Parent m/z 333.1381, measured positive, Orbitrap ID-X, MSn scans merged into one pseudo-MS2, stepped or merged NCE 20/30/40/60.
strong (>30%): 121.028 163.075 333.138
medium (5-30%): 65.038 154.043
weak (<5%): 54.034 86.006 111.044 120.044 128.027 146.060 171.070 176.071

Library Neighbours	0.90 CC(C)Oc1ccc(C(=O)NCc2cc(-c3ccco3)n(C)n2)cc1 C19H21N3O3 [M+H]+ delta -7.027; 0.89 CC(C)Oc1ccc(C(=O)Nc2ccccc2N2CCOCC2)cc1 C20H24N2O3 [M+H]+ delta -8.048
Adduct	[M+H]+
Formula	C16H20N4O2S
Precursor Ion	C16H21N4O2S+
Fragments	163.075 C10H11O2+; 154.043 C6H8N3S+; 121.028 C7H5O2+; 65.038 C5H5+
Groups	amide; benzene ring
Smiles	Cc1nnc(N2CC(NC(=O)c3ccc(OC(C)C)cc3)C2)s1
